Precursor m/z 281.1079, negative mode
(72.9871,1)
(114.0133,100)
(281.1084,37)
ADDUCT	[M-H]-
CANDIDATE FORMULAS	C12H18N4O2S (+0.5 ppm), C10H20FN2O4P (+2.5 ppm), C9H17ClF2N6 (-6.9 ppm), C10H17F3N4S (+9.1 ppm); 27 CHNOPSFCl formulas within 10 ppm
FORMULA	C12H18N4O2S
SMILES	Cc1nnc(NC(=O)NC2CC3CC(CO)CC32)s1
NAME	rac-3-[(1R,5R,6S)-3-(hydroxymethyl)bicyclo[3.2.0]heptan-6-yl]-1-(5-methyl-1,3,4-thiadiazol-2-yl)urea
INSTRUMENT	Bruker timsTOF Pro 2
COLLISION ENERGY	20 eV
CCS	167.5
